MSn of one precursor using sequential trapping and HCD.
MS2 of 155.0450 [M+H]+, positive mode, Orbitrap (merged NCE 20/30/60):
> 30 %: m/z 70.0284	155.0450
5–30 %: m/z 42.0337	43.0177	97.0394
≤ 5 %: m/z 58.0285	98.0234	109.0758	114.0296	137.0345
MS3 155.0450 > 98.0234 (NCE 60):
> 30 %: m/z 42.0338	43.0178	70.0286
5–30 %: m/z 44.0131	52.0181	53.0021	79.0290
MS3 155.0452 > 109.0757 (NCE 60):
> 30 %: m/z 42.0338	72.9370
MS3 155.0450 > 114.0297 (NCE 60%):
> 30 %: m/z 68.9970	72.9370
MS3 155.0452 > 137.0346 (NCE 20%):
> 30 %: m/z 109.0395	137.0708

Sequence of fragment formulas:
C6H7N2O3+ -(C2H3NO)-> C4H4NO2+
C6H7N2O3+ -(H2O)-> C6H5N2O2+
{"formula": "C6H6N2O3", "smiles": "O=C(O)Cn1cnccc1=O"}
